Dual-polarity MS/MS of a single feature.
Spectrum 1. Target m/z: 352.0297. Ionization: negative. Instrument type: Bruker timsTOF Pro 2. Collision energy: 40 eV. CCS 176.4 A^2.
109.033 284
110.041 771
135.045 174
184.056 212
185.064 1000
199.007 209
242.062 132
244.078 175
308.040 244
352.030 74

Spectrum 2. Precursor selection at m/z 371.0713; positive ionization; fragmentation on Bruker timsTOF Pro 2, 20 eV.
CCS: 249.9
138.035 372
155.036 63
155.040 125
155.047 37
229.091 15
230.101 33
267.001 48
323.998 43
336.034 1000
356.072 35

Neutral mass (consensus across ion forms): 353.0370 from 352.0297 as [M-H]-, 353.0375 from 371.0713 as [M+NH4]+
Q: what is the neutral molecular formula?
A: C15H12FNO6S
Q: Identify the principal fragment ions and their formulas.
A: from the [M+NH4]+ precursor, 336.034 C15H11FNO5S+; 138.035 C7H5FNO+
Q: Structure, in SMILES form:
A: COC(=O)c1cccc(S(=O)(=O)Nc2ccc(F)c(C(=O)O)c2)c1
